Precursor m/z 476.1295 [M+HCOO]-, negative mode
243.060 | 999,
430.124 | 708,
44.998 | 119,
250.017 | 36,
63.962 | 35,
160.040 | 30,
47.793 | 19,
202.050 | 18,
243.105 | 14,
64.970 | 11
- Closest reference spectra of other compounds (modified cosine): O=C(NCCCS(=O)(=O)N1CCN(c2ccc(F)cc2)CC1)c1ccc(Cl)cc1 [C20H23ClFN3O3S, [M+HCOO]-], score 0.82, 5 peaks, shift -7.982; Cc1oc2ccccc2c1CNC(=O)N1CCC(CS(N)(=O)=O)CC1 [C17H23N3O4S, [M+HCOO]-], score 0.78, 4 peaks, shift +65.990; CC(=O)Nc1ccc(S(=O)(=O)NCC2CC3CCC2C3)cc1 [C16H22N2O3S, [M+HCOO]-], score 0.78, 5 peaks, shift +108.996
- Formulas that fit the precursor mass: C21H22FN3O4S (-0.5 ppm), C13H22Cl2F3N9 (-3.3 ppm), C24H21F4NS (-4.1 ppm); 110 CHNOPSFCl formulas within 5 ppm
- Empirical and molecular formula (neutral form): C21H22FN3O4S
- Propose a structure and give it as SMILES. O=C(NCCS(=O)(=O)N1CCN(c2ccccc2F)CC1)c1cc2ccccc2o1
- Instrument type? Orbitrap ID-X
- Energy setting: NCE 20
